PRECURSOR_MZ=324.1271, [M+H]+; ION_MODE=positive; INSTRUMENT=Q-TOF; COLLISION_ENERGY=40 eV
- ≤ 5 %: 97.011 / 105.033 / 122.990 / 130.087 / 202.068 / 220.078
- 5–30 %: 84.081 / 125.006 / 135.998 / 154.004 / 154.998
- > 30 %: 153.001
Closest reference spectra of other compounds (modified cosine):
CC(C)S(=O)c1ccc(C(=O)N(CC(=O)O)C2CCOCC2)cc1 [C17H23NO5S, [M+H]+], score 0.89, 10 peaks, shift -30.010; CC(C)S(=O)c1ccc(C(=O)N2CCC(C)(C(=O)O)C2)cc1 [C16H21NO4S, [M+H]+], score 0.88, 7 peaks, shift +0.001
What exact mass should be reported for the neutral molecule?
323.1191
What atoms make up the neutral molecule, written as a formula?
C16H21NO4S
Q: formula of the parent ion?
C16H22NO4S+
Label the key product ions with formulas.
153.001 C7H5O2S+; 125.006 C6H5OS+; 84.081 C5H10N+
Structure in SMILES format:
CC(C)S(=O)c1ccc(C(=O)N2CCCCC2C(=O)O)cc1
